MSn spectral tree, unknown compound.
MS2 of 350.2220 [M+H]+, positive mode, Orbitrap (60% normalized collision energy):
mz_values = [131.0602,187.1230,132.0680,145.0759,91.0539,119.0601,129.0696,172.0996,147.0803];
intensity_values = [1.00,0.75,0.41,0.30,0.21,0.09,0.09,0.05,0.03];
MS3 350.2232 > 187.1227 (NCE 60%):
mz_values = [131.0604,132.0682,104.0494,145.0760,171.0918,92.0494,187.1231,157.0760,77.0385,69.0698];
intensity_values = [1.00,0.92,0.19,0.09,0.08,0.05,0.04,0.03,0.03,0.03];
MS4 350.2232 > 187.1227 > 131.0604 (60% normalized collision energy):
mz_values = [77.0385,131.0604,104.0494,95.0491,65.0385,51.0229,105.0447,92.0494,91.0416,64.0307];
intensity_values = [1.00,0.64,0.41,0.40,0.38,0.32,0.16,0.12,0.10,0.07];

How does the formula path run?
C22H28N3O+ -(C10H13NO)-> C12H15N2+ -(C4H8)-> C8H7N2+
Question: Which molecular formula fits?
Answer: C22H27N3O
Question: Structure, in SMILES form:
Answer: CC(C)CC(NC(=O)CCCc1ccccc1)c1nc2ccccc2[nH]1
